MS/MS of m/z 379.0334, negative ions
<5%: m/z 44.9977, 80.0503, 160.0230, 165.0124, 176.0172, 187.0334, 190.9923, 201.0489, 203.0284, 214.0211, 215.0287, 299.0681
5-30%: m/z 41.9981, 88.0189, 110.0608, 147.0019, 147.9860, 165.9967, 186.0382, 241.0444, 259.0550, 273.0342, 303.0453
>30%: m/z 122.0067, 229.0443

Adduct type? [M+Cl]-
Possible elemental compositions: C14H14F2N2O4S (-0.7 ppm), C15H18FO4PS (-2.2 ppm), C12H20Cl2FN2O2P (+4.8 ppm); 61 CHNOPSFCl formulas within 5 ppm
From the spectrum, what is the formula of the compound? C14H14F2N2O4S
Can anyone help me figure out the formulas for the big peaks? 259.0550 C13H11N2O2S-, 229.0443 C12H9N2OS-, 147.9860 C7H2NOS-, 122.0067 C6H4NS-, 41.9981 CNO-
2D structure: O=C(NC1CCOCCC1(F)F)c1cc2sc(C(=O)O)cc2[nH]1
Instrument: Orbitrap ID-X
CE: NCE 60
